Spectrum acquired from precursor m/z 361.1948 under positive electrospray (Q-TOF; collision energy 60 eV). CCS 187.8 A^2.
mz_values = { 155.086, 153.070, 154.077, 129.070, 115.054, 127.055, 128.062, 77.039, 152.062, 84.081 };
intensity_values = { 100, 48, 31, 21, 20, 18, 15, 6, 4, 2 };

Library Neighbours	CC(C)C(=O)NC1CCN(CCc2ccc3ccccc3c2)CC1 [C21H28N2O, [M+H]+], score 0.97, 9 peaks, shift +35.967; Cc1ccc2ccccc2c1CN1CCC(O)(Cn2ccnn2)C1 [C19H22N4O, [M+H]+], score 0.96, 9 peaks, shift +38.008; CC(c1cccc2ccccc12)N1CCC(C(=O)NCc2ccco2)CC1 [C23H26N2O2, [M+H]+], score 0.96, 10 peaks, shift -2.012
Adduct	[M+H]+
Candidate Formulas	C20H28N2O2S (+1.0 ppm), C13H28F3N4O2P (-7.4 ppm), C15H26ClFN6O (+9.6 ppm); 60 CHNOPSFCl formulas within 10 ppm
Formula	C20H28N2O2S
Fragments	155.086 C12H11+, 154.077 C12H10+, 153.070 C12H9+, 152.062 C12H8+, 129.070 C10H9+, 128.062 C10H8+, 127.055 C10H7+, 77.039 C6H5+
Smiles	CCCS(=O)(=O)NC1CCN(C(C)c2ccc3ccccc3c2)CC1
